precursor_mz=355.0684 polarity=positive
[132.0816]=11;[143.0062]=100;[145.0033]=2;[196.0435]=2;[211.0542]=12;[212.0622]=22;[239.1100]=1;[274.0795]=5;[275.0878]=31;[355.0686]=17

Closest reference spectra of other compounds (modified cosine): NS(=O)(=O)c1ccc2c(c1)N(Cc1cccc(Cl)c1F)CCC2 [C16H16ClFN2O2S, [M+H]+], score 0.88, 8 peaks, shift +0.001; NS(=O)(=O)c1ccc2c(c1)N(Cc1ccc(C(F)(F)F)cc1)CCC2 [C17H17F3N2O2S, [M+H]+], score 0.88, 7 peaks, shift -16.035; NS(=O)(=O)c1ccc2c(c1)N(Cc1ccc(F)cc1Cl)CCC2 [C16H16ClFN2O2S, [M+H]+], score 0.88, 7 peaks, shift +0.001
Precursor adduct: [M+H]+
Calculate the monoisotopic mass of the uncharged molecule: 354.0605
Possible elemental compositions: C10H11F4N6O2P (-1.7 ppm), C16H16ClFN2O2S (+1.7 ppm), C16H18O5S2 (+4.4 ppm), C11H16F2N4O3S2 (-5.8 ppm), C13H14N4O6S (-6.4 ppm); 145 CHNOPSFCl formulas within 10 ppm
Neutral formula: C16H16ClFN2O2S
Proposed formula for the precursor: C16H17ClFN2O2S+
Give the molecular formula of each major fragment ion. 274.0795 C16H14ClFN+, 211.0542 C9H11N2O2S+, 143.0062 C7H5ClF+
Compound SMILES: NS(=O)(=O)c1ccc2c(c1)N(Cc1ccc(Cl)c(F)c1)CCC2
Instrument: Bruker timsTOF Pro 2
Collision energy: 20 eV
Collision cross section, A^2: 179.4
